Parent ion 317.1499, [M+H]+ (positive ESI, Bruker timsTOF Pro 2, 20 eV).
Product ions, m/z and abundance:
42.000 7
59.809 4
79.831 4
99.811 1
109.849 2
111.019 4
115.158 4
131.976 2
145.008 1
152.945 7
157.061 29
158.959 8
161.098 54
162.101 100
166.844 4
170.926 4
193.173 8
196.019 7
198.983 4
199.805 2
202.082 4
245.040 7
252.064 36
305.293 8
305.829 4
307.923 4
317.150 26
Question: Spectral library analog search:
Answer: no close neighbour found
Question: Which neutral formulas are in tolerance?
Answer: C17H20N2O4 (+1.0 ppm), C18H16N6 (-3.2 ppm), C16H25ClO4 (-4.8 ppm), C18H21FN2S (+5.3 ppm); 46 CHNOPSFCl formulas within 10 ppm
Question: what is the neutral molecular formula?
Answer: C17H20N2O4
Question: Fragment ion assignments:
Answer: 252.064 C15H10NO3+; 161.098 C11H13O+; 157.061 C6H9N2O3+
Question: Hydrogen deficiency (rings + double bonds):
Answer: 9
Question: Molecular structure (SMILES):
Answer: Cc1onc(CO)c1C(=O)NC1CC(C)(C)Oc2ccccc21
